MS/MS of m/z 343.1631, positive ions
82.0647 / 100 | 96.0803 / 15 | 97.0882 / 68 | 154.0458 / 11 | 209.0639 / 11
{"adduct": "[M+H]+", "formula": "C17H21F3N2O2", "fragments": "97.0882 C6H11N+, 96.0803 C6H10N+, 82.0647 C5H8N+", "groups": "lactam, alcohol, tertiary amine, benzene ring, piperidine, trifluoromethyl", "smiles": "CC1(O)CCCN(C2CCN(c3ccccc3C(F)(F)F)C2=O)C1", "instrument": "Orbitrap ID-X", "collision_energy": "60% (normalized)"}
